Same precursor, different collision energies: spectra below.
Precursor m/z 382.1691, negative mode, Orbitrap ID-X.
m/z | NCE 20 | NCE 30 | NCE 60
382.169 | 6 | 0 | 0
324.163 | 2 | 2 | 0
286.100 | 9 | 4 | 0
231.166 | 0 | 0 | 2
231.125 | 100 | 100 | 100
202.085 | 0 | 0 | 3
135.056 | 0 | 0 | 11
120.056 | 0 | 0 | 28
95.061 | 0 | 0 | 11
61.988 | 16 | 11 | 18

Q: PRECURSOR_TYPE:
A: [M-H]-
Q: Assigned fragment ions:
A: 231.125 C12H15N4O-; 135.056 C7H7N2O-; 95.061 C5H7N2-
Q: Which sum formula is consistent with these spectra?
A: C20H22FN5O2
Q: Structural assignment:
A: CCCc1cc(=O)n(CC(=O)Nc2cccc(F)c2)c(-n2nc(C)cc2C)n1
